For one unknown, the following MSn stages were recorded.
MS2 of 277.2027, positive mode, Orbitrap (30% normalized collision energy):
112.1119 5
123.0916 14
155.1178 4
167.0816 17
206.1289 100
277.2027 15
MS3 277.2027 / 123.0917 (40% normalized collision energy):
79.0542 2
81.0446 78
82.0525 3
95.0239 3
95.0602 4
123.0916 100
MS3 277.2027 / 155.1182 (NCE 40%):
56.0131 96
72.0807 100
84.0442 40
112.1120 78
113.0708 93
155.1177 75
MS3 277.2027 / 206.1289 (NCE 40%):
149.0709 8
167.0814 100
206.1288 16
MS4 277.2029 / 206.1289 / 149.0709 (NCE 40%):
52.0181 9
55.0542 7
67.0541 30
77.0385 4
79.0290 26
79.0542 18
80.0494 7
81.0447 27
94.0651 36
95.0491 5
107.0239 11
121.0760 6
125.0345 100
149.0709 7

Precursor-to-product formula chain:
C15H25N4O+, minus C8H14N2O gives C7H11N2+
C15H25N4O+, minus C7H10N2 gives C8H15N2O+
C15H25N4O+, minus C4H9N gives C11H16N3O+, minus C3H7N gives C8H9N2O+
Adduct	[M+H]+
Formula	C15H24N4O
Smiles	CC(CNC(=O)c1ncc2n1CCCC2)N1CCCC1
